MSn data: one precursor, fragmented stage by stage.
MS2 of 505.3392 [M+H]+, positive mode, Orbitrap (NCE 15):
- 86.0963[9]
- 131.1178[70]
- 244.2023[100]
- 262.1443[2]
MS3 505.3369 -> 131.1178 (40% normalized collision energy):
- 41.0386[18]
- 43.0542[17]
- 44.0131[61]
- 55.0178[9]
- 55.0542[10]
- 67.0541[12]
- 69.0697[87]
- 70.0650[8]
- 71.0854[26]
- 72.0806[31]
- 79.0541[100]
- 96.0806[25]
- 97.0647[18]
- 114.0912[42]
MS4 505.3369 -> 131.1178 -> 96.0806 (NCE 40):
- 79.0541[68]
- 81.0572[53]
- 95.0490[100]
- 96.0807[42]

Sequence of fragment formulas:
C27H45N4O5+ -(C21H30N2O4)-> C6H15N2O+ -(H5NO)-> C6H10N+
Q: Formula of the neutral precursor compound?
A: C27H44N4O5
Q: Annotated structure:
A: CCCCCC(=O)NC(Cc1ccc(O)cc1)C(=O)NC(C(=O)NCCCCCC(N)=O)C(C)CC
Q: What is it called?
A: dihexa
